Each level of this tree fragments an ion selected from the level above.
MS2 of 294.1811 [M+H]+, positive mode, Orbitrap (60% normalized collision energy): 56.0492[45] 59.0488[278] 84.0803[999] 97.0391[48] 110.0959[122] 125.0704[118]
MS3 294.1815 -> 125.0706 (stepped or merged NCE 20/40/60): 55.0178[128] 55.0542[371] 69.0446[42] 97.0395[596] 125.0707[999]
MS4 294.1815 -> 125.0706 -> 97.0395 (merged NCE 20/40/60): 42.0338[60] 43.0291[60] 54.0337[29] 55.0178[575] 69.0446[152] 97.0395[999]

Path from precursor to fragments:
C15H24N3O3+ -(C9H15NO2)-> C6H9N2O+ -(C2H4)-> C4H5N2O+
{"formula": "C15H23N3O3", "smiles": "COC(C)C(=O)N1CCCCC1c1nnc(C2CCC2)o1"}
